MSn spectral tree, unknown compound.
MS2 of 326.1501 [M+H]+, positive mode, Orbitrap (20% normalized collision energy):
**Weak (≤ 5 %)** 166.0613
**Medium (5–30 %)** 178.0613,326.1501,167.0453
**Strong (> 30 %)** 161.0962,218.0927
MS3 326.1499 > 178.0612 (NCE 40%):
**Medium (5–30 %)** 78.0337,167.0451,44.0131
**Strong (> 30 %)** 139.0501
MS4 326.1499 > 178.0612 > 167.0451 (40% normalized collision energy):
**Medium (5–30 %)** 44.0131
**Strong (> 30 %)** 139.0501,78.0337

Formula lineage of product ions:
C18H20N3O3+ -(C10H12O)-> C8H8N3O2+
1. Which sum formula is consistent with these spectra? C18H19N3O3
2. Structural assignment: COc1ccc(C2CCN(C(=O)c3ccc(C(N)=O)cn3)C2)cc1
